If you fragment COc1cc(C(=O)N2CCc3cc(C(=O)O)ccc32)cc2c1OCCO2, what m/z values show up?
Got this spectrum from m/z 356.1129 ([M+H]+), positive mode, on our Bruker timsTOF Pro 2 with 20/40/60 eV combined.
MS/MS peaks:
	193.0501;1.00 (C10H9O4+)
	356.1132;0.66 (C19H18NO6+)
	128.0499;0.26 (C9H6N+)
	165.0552;0.26 (C9H9O3+)
	190.0505;0.21 (C10H8NO3+)
	137.0238;0.16 (C7H5O3+)
	107.0129;0.13 (C6H3O2+)
	146.0602;0.12 (C9H8NO+)
	172.0400;0.08 (C10H6NO2+)
	109.0286;0.06 (C6H5O2+)
	118.0652;0.03 (C8H8N+)
	81.0334;0.03
